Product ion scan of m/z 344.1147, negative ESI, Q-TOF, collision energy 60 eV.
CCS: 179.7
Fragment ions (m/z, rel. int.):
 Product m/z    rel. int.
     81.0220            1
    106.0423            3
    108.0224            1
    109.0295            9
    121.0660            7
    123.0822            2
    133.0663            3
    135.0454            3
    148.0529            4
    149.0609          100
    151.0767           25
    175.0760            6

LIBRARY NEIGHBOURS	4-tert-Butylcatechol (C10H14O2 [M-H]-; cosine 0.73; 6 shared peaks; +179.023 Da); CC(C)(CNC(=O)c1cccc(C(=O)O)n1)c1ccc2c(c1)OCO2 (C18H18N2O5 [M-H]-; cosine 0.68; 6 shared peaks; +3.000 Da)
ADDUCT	[M-H]-
FORMULA	C18H19NO6
SMILES	CC(C)(C(=O)NCc1ccc(C(=O)O)o1)c1ccc2c(c1)OCCO2
